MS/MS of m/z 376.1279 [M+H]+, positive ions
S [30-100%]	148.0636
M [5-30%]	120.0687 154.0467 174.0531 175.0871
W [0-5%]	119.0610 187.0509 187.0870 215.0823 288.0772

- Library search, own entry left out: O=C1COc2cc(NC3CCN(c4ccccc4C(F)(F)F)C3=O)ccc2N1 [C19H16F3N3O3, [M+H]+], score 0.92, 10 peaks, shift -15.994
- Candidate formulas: C19H19F2N3OS (-2.8 ppm), C19H16F3N3O2 (+3.1 ppm), C11H21ClF3N7S (-3.6 ppm), C15H23Cl2N5O2 (-6.0 ppm); 106 CHNOPSFCl formulas within 10 ppm
- Elemental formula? C19H16F3N3O2
- Give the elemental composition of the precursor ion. C19H17F3N3O2+
- Fragment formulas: 175.0871 C10H11N2O+, 148.0636 C8H8N2O+, 120.0687 C7H8N2+
- 2D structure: O=C1Cc2cc(NC3CCN(c4ccccc4C(F)(F)F)C3=O)ccc2N1
- What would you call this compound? 5-({2-oxo-1-[2-(trifluoromethyl)phenyl]pyrrolidin-3-yl}amino)-2,3-dihydro-1H-indol-2-one
- Instrument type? Bruker timsTOF Pro 2
- CE: 40 eV
- CCS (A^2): 187.6
